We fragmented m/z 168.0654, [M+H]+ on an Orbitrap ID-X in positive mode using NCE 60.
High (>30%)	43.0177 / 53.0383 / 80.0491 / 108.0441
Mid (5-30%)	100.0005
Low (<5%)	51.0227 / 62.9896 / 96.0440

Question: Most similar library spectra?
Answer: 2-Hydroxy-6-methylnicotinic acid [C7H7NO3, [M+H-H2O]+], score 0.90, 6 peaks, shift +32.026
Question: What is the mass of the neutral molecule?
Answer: 167.0582
Question: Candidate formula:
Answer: C8H9NO3
Question: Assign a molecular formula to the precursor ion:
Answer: C8H10NO3+
Question: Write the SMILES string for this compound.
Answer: Cc1oc(C2CC2)nc1C(=O)O
